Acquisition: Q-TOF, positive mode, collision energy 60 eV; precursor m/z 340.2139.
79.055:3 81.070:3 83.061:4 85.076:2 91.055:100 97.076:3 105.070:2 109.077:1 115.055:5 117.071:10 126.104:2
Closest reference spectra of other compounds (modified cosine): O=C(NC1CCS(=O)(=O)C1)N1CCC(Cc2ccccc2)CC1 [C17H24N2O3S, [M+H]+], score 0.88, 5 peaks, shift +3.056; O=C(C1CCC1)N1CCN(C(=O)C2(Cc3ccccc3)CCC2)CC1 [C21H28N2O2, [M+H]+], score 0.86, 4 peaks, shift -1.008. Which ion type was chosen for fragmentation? [M+H]+. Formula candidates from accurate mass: C19H25N5O (+2.1 ppm), C13H27F2N5O3 (-4.6 ppm), C18H29NO5 (+6.0 ppm), C13H30ClN5O3 (+8.6 ppm); 21 CHNOPSFCl formulas within 10 ppm. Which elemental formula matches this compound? C19H25N5O. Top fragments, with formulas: 117.071 C9H9+, 115.055 C9H7+, 91.055 C7H7+, 83.061 C4H7N2+, 81.070 C6H9+. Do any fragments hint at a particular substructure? 91.055 = benzyl/tropylium. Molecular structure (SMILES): NC1CN(C(=O)C2CCC(c3ccccc3)CC2)CC1n1ccnn1. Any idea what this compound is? (3R,4S)-1-(4-phenylcyclohexanecarbonyl)-4-(1H-1,2,3-triazol-1-yl)pyrrolidin-3-amine.
